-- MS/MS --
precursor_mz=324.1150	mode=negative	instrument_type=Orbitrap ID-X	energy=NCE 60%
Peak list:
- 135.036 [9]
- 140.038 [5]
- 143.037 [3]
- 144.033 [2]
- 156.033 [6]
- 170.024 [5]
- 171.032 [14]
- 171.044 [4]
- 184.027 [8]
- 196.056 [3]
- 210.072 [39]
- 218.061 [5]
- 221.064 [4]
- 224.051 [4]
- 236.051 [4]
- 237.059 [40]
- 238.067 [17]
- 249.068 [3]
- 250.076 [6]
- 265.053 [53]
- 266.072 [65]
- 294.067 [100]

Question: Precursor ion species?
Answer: [M-H]-
Question: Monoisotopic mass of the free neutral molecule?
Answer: 325.1227
Question: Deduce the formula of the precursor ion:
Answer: C18H15FN3O2-
Question: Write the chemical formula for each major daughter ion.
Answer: 294.067 C16H9FN3O2-; 140.038 C9H4N2-
Question: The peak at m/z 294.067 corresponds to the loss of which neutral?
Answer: C2H6
Question: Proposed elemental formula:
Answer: C18H16FN3O2
Question: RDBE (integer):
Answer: 12
Question: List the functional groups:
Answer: methoxy; aniline nitrogen; benzene ring; pyrazole; aryl fluoride
Question: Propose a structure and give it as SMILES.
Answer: COc1cc2c(cc1OC)-c1[nH]nc(Nc3cccc(F)c3)c1C2
